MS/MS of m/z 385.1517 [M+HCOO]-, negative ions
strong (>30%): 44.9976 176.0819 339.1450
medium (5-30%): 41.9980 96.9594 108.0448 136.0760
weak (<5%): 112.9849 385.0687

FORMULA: C18H20N4O3
NEUTRAL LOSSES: CH2O2 (formic acid from the adduct) to 339.1450
DIAGNOSTIC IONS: 41.9980 = cyanate
GROUPS: urea; benzene ring; furan; pyrazole
SMILES: CCOc1ccccc1NC(=O)NCc1ccc(-c2ccnn2C)o1
INSTRUMENT: Orbitrap ID-X
COLLISION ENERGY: NCE 20
